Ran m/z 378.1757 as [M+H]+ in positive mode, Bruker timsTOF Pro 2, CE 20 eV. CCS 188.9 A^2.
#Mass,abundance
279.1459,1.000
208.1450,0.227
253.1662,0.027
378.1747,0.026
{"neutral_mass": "377.1675", "formula": "C15H22F3N5O3", "fragments": "279.1459 C13H19N4O3+", "rdbe": "6", "smiles": "Cc1cc(CN2CCN(C(C)C(=O)NC(=O)NCC(F)(F)F)CC2)no1"}
